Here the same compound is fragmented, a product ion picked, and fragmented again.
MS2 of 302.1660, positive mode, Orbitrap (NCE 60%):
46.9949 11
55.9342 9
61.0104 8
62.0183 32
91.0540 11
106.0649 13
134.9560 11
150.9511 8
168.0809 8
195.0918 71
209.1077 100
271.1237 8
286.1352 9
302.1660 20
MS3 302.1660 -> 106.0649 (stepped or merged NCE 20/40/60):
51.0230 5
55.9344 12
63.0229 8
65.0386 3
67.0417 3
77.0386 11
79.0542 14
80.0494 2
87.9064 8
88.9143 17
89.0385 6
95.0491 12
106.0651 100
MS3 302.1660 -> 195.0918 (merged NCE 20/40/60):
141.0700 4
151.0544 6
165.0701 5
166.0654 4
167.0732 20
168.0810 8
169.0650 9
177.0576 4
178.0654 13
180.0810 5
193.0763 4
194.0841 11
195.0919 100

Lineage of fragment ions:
C20H20N3+ -(C7H9N)-> C13H11N2+
1. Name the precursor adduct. [M+H]+
2. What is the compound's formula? C20H19N3
3. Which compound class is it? Benzenoids > Benzene and substituted derivatives > Diphenylmethanes
4. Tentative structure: C1=C(C)C(=N)C=CC1=C(c1ccc(N)cc1)c1ccc(N)cc1
5. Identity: 4-[(4-Aminophenyl)(4-iminocyclohexa-2,5-dien-1-ylidene)methyl]-2-methylaniline
